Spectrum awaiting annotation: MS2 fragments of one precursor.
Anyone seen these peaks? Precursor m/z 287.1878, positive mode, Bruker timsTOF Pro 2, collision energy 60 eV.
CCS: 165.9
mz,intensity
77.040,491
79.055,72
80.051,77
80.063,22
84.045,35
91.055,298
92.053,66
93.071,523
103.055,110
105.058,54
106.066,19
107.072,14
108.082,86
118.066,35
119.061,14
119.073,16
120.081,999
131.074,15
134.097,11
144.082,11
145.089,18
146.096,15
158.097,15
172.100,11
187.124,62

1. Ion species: [M+H]+
2. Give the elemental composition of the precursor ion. C16H23N4O+
3. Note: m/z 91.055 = C7H7+
4. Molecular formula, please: C16H22N4O
5. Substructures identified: methoxy; tertiary amine; pyridine; pyrrolidine; imidazole
6. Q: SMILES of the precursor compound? COC1CC(c2ncc[nH]2)N(Cc2cc(C)cc(C)n2)C1
